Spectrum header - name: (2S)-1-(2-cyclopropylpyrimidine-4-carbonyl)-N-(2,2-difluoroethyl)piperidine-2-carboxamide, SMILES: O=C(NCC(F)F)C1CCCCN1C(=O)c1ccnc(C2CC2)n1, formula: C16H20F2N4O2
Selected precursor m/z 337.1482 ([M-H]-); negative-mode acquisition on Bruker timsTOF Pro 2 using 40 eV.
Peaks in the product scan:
m/z: 91.030 intensity: 19 id: C5H3N2-
m/z: 119.062 intensity: 43 id: C7H7N2-
m/z: 137.072 intensity: 10 id: C7H9N2O-
m/z: 154.068 intensity: 8
m/z: 174.104 intensity: 9
m/z: 177.067 intensity: 29 id: C9H9N2O2-
m/z: 197.073 intensity: 100 id: C9H10FN2O2-
m/z: 211.100 intensity: 14
m/z: 217.079 intensity: 18 id: C9H11F2N2O2-
m/z: 230.130 intensity: 11 id: C13H16N3O-
m/z: 239.130 intensity: 47 id: C14H15N4-
m/z: 269.141 intensity: 11 id: C15H17N4O-
Collision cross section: 180.1
